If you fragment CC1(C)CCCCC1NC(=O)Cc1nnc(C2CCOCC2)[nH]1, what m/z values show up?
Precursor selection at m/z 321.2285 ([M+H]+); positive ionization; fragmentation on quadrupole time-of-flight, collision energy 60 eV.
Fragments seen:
peaks <- data.frame(mz = c(69.0708, 83.0487, 122.0718, 148.0875, 164.0822, 166.0979, 176.0821, 194.0925),
  intensity = c(204, 185, 999, 303, 352, 403, 563, 559))
CCS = 189.8
